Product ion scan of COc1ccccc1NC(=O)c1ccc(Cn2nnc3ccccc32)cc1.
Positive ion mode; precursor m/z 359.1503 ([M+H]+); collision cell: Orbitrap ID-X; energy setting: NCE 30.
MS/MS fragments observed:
105.069:2 118.041:21 197.096:18 212.107:40 222.091:4 225.078:2 236.082:38 240.102:100
